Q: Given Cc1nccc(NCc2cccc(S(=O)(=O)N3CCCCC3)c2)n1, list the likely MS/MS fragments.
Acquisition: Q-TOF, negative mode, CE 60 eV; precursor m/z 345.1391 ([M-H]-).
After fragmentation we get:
63.9626(1000) / 148.0434(798) / 64.9703(577) / 108.0573(453) / 197.0960(96) / 156.0697(87) / 102.0331(72) / 197.1001(55) / 120.0452(53)
